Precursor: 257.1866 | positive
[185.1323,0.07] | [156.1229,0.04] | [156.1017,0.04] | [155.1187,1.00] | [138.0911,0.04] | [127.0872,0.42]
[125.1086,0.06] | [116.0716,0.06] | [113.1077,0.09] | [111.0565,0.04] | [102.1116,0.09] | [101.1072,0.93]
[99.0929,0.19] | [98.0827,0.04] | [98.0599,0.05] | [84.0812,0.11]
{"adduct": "[M+H]+", "formula": "C13H24N2O3", "fragments": "155.1187 C8H15N2O+; 127.0872 C6H11N2O+; 101.1072 C5H13N2+; 99.0929 C5H11N2+; 84.0812 C5H10N+", "smiles": "CC1CNCCN1C(=O)CCOC1CCOCC1", "instrument": "Bruker timsTOF Pro 2", "collision_energy": "40 eV", "ccs": "163.1"}
